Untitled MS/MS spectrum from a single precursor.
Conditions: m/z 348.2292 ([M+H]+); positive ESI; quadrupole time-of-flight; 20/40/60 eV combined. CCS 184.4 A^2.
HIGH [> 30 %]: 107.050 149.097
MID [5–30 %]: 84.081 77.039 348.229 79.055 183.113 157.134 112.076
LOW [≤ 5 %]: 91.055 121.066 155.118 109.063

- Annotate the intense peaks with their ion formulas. 149.097 C10H13O+; 107.050 C7H7O+; 84.081 C5H10N+
- Peak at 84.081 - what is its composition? C5H10N+
- Assign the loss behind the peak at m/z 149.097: C9H17N3O2
- Formula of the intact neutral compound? C19H29N3O3
- Functional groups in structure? amide; urea; benzene ring; piperidine
- Suggested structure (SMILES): N(CC)C(=O)C1CCCN(C(=O)NCc2ccccc2OC(C)C)C1
